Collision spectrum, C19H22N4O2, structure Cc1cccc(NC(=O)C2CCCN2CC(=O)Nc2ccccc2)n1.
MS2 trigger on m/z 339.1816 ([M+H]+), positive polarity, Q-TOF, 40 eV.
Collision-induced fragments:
- major (> 30 %): 82.0654 [C5H8N+]	203.1186 [C12H15N2O+]
- moderate (5–30 %): 84.0811 [C5H10N+]	106.0658 [C7H8N+]	146.0972	175.1240 [C11H15N2+]
- minor (≤ 5 %): 109.0764 [C6H9N2+]	110.0608 [C6H8NO+]	121.0764 [C7H9N2+]	135.0561 [C7H7N2O+]	161.0717 [C9H9N2O+]
Ion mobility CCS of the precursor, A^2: 185.3
